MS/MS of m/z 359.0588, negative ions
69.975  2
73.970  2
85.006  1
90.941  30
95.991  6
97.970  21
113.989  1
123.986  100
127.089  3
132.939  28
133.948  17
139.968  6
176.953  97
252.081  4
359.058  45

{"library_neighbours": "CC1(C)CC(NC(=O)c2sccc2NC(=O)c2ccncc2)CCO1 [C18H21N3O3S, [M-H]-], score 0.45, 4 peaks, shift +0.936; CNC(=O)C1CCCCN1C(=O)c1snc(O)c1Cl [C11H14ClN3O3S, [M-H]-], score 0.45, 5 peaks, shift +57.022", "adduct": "[M-H]-", "neutral_mass": "360.0659", "formula": "C13H17ClN4O4S", "fragments": "176.953 C4H2ClN2O2S-; 132.939 C3ClNOS-; 97.970 C3NOS-", "groups": "amide; piperazine; aryl chloride", "smiles": "CC(=O)N1CCN(C(=O)CCNC(=O)c2snc(O)c2Cl)CC1", "name": "N-[3-(4-acetylpiperazin-1-yl)-3-oxopropyl]-4-chloro-3-hydroxy-1,2-thiazole-5-carboxamide", "instrument": "Bruker timsTOF Pro 2", "collision_energy": "40 eV", "ccs": "174.8"}
